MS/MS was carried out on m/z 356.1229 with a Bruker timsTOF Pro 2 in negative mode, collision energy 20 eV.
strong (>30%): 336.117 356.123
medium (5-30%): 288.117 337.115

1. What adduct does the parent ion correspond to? [M-H]-
2. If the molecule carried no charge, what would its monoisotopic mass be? 357.1300
3. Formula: C16H18F3N3O3
4. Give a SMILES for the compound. O=C(c1ccc2c(c1)[nH]c(=O)n2CC(F)(F)F)N(CCO)CC1CC1
